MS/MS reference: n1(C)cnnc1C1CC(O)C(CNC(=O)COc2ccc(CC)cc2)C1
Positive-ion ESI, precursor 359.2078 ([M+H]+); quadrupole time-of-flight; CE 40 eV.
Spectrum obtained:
s above 30% of base peak: 162.103. m 5-30%: 341.198; 191.130; 179.130; 148.088; 147.080; 135.081; 110.072.
CCS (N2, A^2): 195.3
